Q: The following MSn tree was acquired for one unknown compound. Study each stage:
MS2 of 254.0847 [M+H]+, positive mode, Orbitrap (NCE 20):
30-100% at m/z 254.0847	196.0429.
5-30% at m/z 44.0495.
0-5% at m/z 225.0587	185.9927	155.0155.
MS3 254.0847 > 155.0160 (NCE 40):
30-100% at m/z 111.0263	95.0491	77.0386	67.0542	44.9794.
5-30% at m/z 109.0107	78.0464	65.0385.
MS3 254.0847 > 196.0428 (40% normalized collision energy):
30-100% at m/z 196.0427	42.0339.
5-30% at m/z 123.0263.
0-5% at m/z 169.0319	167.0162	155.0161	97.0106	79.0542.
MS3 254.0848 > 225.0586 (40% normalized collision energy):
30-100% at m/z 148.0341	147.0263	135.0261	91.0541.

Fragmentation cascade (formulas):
C12H16NO3S+ -(C5H9NO)-> C7H7O2S+
C12H16NO3S+ -(C3H6O)-> C9H10NO2S+
C12H16NO3S+ -(CH3N)-> C11H13O3S+
{"formula": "C12H15NO3S", "smiles": "O=C(O)c1cc2c(s1)CCOC21CCNCC1"}
